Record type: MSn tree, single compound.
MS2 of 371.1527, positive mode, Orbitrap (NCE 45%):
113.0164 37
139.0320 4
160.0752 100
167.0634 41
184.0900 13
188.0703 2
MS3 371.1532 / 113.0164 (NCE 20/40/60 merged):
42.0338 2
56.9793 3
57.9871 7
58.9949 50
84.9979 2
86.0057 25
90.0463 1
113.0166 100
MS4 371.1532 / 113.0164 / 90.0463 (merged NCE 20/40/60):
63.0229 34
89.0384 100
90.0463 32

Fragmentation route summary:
C19H23N4O2S+, minus C15H18N2O2 gives C4H5N2S+
ADDUCT: [M+H]+
FORMULA: C19H22N4O2S
SMILES: c1cc2[nH]cc(CC(=O)NC3CCN(c4nccs4)CC3)c2cc1OC
